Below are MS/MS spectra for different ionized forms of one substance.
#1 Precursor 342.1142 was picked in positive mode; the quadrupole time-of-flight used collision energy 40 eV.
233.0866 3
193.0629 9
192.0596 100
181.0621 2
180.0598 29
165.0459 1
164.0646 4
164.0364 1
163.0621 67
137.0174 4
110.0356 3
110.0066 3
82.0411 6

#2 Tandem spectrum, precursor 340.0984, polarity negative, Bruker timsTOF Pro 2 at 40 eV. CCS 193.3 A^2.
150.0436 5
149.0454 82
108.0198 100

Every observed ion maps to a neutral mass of 341.1069 from 342.1142 as [M+H]+; 341.1057 from 340.0984 as [M-H]-.
Q: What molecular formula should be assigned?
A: C15H15N7OS
Q: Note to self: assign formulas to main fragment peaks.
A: from the [M+H]+ precursor, 192.0596 C9H10N3S+; 180.0598 C8H10N3S+; 163.0621 C7H7N4O+; 137.0174 C6H5N2S+
Q: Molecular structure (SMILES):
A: CCc1nc(NCCc2nnc3c(=O)[nH]ccn23)c2ccsc2n1
